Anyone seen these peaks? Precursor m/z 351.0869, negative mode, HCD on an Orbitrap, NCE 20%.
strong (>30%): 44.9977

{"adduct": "[M+HCOO]-", "formula": "C14H15ClN4O2", "smiles": "Clc1cccc(OC(C)C(=O)N2CCn3cnnc3C2)c1", "name": "2-(3-CHLOROPHENOXY)-1-{5H,6H,7H,8H-[1,2,4]TRIAZOLO[4,3-A]PYRAZIN-7-YL}PROPAN-1-ONE"}
